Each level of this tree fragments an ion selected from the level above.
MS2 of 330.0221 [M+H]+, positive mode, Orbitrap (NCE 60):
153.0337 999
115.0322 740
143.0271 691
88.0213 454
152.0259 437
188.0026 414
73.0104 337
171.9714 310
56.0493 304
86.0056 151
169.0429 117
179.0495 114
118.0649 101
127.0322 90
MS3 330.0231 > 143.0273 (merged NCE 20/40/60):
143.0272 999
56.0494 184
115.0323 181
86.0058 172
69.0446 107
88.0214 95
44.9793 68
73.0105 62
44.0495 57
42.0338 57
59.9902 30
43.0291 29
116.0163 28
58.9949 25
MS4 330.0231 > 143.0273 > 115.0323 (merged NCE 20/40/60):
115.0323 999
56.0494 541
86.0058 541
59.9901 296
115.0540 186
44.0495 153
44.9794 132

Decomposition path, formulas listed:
C13H14Cl2N3OS+ -(C8H7Cl2N)-> C5H7N2OS+ -(CO)-> C4H7N2S+
formula: C13H13Cl2N3OS
smiles: O=C1CSC(N2CCN(c3ccc(Cl)c(Cl)c3)CC2)=N1
name: 2-[4-(3,4-dichlorophenyl)-1-piperazinyl]-1,3-thiazol-4(5H)-one
